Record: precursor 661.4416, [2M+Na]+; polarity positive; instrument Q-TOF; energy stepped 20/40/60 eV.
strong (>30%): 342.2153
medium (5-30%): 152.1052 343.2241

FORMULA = C18H29N3O2
SMILES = Cc1ccc(CNC(=O)N2CCCC2C(C)(C)O)c(N(C)C)c1
